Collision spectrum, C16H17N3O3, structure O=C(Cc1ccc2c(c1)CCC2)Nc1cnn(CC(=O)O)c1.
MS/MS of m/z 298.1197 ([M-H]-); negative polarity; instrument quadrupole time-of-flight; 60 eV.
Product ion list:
94.041 4
95.025 2
122.037 3
129.072 5
154.042 3
155.049 25
156.059 6
157.066 100
